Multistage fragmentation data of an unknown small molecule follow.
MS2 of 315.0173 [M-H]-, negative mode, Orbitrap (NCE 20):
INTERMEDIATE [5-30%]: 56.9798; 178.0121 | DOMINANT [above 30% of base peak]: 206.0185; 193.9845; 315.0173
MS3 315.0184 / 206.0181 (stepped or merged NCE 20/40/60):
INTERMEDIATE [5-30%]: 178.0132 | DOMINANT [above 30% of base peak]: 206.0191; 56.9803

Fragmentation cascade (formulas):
C14H8FN4S2-, minus C5H3NS gives C9H5FN3S-
1. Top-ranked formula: C14H9FN4S2
2. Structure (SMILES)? c1csc(C2=Nn3c(nnc3-c3ccc(F)cc3)SC2)c1
